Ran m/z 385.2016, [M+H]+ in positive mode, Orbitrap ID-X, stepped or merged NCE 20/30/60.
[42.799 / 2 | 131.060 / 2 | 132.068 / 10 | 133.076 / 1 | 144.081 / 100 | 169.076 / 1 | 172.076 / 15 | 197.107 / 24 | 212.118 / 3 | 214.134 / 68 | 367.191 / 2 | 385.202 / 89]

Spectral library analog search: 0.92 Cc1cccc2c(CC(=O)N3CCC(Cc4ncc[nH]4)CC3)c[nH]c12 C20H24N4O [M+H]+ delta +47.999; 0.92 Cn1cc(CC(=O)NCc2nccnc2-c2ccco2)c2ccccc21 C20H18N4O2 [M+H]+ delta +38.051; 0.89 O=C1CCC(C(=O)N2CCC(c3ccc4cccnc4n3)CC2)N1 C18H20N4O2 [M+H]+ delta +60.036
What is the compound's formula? C24H24N4O
Best-matching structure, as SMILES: Cn1cc(CC(=O)N2CCC(c3ccc4cccnc4n3)CC2)c2ccccc21
Assigned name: 2-(1-methyl-1H-indol-3-yl)-1-[4-(1,8-naphthyridin-2-yl)piperidin-1-yl]ethan-1-one
